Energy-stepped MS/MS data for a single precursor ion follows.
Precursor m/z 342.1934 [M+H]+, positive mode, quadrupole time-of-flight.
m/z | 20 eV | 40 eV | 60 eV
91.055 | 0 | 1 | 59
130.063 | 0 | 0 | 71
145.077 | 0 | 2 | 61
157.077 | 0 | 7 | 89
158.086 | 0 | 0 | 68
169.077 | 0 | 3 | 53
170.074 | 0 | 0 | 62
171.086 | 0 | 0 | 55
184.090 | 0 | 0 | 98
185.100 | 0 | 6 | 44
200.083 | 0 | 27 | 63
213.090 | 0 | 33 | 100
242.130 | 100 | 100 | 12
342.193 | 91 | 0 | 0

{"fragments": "242.130 C14H16N3O+, 200.083 C11H10N3O+, 170.074 C10H8N3+, 169.077 C11H9N2+, 158.086 C10H10N2+, 157.077 C10H9N2+, 130.063 C4H8N3O2+, 91.055 C7H7+", "formula": "C18H23N5O2", "smiles": "C1C(=O)NCCN1C(=O)Nc1cnn(-c2ccc(C)cc2)c1CCC"}
